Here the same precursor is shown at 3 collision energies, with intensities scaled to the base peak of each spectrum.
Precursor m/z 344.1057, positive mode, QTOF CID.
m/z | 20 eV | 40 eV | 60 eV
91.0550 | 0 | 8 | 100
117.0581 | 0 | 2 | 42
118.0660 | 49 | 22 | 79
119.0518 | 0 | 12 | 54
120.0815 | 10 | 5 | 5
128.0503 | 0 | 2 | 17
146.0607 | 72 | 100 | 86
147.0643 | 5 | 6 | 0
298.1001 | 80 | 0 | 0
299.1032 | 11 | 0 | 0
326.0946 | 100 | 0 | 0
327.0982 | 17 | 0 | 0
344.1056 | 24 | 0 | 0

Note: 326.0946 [C19H17ClNO2+] is the top peak at low CE, replaced by 91.0550 [C7H7+] once the energy is high.
Which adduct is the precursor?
[M+H]+
Give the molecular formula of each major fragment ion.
326.0946 C19H17ClNO2+, 298.1001 C18H17ClNO+, 146.0607 C9H8NO+, 128.0503 C9H6N+, 119.0518 C8H7O+, 118.0660 C8H8N+, 117.0581 C8H7N+, 91.0550 C7H7+
Which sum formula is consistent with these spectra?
C19H18ClNO3
Connectivity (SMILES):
CC(CC(=O)N1Cc2ccccc2C1)(C(=O)O)c1ccc(Cl)cc1
What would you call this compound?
2-(4-chlorophenyl)-4-(2,3-dihydro-1H-isoindol-2-yl)-2-methyl-4-oxobutanoic acid
